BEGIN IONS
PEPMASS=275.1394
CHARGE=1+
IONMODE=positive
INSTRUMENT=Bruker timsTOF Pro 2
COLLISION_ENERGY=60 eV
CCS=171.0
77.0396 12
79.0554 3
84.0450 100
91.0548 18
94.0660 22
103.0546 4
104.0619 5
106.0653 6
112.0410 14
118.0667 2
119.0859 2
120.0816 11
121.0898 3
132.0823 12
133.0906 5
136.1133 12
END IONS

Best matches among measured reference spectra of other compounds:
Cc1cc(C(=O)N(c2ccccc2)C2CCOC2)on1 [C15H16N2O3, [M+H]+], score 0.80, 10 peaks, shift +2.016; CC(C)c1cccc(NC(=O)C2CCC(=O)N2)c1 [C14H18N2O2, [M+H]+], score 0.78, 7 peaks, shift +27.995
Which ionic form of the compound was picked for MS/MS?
[M+H]+
Proposed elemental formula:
C15H18N2O3
Which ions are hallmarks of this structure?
91.0548 = benzyl/tropylium; 77.0396 = phenyl
Best-matching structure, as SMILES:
CC(C)c1ccc(NC(=O)CN2C(=O)CCC2=O)cc1
Which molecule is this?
2-(2,5-dioxopyrrolidin-1-yl)-N-[4-(propan-2-yl)phenyl]acetamide
